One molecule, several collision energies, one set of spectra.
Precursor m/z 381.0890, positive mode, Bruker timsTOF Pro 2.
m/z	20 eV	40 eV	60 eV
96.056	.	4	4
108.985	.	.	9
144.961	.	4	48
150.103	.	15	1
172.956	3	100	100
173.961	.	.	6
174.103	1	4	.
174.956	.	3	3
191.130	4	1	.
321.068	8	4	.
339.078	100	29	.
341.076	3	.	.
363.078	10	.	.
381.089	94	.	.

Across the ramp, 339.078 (C15H17Cl2N4O+) is the base peak at the low end and 172.956 (C7H3Cl2O+) at the high end.
1. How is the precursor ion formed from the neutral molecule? [M+H]+
2. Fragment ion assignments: 339.078 C15H17Cl2N4O+; 172.956 C7H3Cl2O+; 150.103 C8H12N3+; 144.961 C6H3Cl2+
3. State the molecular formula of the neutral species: C17H18Cl2N4O2
4. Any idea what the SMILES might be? CC(=O)Nc1c[nH]nc1C1CCCN(C(=O)c2cc(Cl)ccc2Cl)C1
